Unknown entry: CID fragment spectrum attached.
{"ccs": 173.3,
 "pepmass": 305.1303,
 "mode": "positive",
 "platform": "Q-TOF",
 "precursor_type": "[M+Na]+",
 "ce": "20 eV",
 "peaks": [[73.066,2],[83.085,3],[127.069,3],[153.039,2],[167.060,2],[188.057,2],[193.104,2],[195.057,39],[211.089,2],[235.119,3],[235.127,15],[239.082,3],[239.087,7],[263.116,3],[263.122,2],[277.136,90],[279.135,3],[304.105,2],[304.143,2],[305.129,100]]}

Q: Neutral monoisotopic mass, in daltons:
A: 282.1402
Q: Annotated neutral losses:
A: CO (carbon monoxide) to 277.136
Q: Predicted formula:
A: C14H22N2O2S
Q: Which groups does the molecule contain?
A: urea; thiophene
Q: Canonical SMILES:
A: Cc1cscc1NC(=O)NCCCC1CCCCO1
